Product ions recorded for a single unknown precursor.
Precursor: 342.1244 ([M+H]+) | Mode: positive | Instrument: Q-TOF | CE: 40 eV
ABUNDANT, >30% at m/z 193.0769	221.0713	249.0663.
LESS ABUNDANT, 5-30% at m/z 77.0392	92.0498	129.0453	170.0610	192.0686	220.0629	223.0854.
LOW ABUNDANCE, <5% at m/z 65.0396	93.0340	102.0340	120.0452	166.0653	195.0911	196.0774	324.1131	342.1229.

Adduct [M+H]+ -> M = 342.1244 - 1.0073 = 341.1171 Da
65 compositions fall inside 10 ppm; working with C21H15N3O2 (+2.0 ppm; RDBE 16).
Fragment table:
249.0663 C15H9N2O2+, loss of C6H7N
223.0854 C14H11N2O+, loss of C7H5NO
221.0713 C14H9N2O+, loss of C7H7NO
220.0629 C14H8N2O+, loss of C7H8NO
193.0769 C13H9N2+, loss of C8H7NO2
129.0453 C8H5N2+, loss of C13H11NO2
92.0498 C6H6N+, loss of C15H10N2O2
Product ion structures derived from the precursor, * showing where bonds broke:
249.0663 *C(=O)c1cccc(Oc2cnc3ccccc3n2)c1
223.0854 *c1cccc(Oc2cnc3ccccc3n2)c1
221.0713 *c1cccc(Oc2cnc3ccccc3n2)c1
220.0629 *c1cccc(Oc2cnc3ccccc3n2)c1
Formula C21H15N3O2 - structure c1c(Oc2cnc3ccccc3n2)cccc1C(=O)Nc1ccccc1.
